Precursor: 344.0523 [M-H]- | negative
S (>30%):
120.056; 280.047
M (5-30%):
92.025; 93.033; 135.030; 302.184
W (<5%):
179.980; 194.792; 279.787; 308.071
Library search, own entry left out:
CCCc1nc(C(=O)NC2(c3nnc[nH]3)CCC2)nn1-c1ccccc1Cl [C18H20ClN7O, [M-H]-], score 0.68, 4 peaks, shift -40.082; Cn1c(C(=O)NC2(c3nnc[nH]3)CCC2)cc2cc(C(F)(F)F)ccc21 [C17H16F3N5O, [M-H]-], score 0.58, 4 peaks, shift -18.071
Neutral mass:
345.0604
So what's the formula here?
C13H11ClF3N5O
Fragment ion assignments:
135.030 C5H3N4O-; 120.056 C6H6N3-; 92.025 C4H2N3-
double_bond_equivalents:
9
Functional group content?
amide, pyridine, trifluoromethyl, aryl chloride
Predicted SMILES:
O=C(NC1(c2nnc[nH]2)CCC1)c1ncc(C(F)(F)F)cc1Cl
Name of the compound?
3-chloro-N-[1-(4H-1,2,4-triazol-3-yl)cyclobutyl]-5-(trifluoromethyl)pyridine-2-carboxamide
MS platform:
Bruker timsTOF Pro 2
Which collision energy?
20/40/60 eV combined
CCS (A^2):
178.0
